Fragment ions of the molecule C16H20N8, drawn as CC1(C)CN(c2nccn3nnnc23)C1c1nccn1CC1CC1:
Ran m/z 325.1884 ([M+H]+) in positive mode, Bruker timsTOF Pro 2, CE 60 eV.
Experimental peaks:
123.092 100 C7H11N2+
94.041 24
108.069 16 C6H8N2+
121.052 14
121.077 11 C7H9N2+
81.046 7 C4H5N2+
107.060 6 C6H7N2+
67.030 6 C3H3N2+
133.077 6 C8H9N2+
135.092 6 C8H11N2+
82.053 5 C4H6N2+
177.140 5 C11H17N2+
